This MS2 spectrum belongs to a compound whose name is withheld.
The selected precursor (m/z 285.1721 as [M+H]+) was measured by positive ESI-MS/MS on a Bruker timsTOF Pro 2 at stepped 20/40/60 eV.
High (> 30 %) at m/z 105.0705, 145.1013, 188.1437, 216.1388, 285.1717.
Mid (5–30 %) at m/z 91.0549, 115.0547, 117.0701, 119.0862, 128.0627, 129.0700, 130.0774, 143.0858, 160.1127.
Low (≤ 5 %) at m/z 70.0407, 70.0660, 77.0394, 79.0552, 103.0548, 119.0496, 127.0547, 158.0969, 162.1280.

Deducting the [M+H]+ adduct from the precursor gives 285.1721 - 1.0073 = 284.1648 Da.
The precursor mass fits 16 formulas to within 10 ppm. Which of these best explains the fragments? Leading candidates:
C13H21FN4O2 -0.1 ppm, 90%
C16H20N4O +3.9 ppm, 100%
C9H17FN10 +9.3 ppm, 99%
Fragment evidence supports C16H20N4O and C9H17FN10 equally; accepted formula C16H20N4O at +3.9 ppm with RDBE 9.
Identify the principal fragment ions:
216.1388 C14H18NO+, loss of C2H3N3
188.1437 C13H18N+, loss of C3H3N3O
160.1127 C11H14N+, loss of C5H7N3O
145.1013 C11H13+, loss of C5H8N4O
130.0774 C10H10+, loss of C6H11N4O
128.0627 C10H8+, loss of C6H13N4O
117.0701 C9H9+, loss of C7H12N4O
105.0705 C8H9+, loss of C8H12N4O
91.0549 C7H7+, loss of C9H14N4O; benzyl/tropylium
Which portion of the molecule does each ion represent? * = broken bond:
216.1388 *C(C)C(=O)N1CCC(c2ccccc2C)C1
160.1127 *N1CCC(c2ccccc2C)C1
145.1013 *CCC(C*)c1ccccc1C
105.0705 *C(*)c1ccccc1C
Compound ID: 1-[3-(2-methylphenyl)pyrrolidin-1-yl]-2-(1H-1,2,4-triazol-1-yl)propan-1-one; molecular formula C16H20N4O; SMILES Cc1ccccc1C1CCN(C(=O)C(C)n2cncn2)C1
